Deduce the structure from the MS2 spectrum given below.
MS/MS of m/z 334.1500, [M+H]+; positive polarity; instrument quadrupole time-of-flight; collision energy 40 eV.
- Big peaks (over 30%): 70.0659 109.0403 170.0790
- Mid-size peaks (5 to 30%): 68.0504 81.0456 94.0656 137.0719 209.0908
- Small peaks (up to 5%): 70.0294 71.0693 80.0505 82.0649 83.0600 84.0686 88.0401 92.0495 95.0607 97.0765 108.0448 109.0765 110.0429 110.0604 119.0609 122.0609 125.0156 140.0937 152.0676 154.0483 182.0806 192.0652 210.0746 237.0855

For [M+H]+ the neutral molecule weighs 334.1500 - 1.0073 = 333.1427.
Searched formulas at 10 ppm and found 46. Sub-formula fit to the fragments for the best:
C13H21F2N5OS -2.3 ppm, 98%
C15H19N5O4 -2.9 ppm, 98%
C13H18F3N5O2 +4.4 ppm, 99%
Equally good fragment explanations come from C13H18F3N5O2 and C15H19N5O4. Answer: C13H18F3N5O2, with +4.4 ppm error and RDBE 6.
The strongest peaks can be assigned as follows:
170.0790 C6H11F3NO+, loss of C7H8N4O
94.0656 C6H8N+, loss of C7H11F3N4O2
70.0659 C4H8N+, loss of C9H11F3N4O2; pyrrolinium (proline/pyrrolidine immonium)
68.0504 C4H6N+, loss of C9H13F3N4O2
Pretty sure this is CC1C(C(F)(F)F)OCCN1C(=O)c1cn(C2CCNC2)nn1 - formula checks out as C13H18F3N5O2.
